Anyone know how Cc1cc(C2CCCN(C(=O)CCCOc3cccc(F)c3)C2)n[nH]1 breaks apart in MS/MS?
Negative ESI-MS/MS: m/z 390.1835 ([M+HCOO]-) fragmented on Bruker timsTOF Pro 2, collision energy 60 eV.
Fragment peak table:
strong (>30%): 111.0254 [C6H4FO-]
medium (5-30%): 95.0616 [C5H7N2-] 91.0187 [C6H3O-] 164.1197 [C9H14N3-]
weak (<5%): 164.1009
CCS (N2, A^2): 196.8
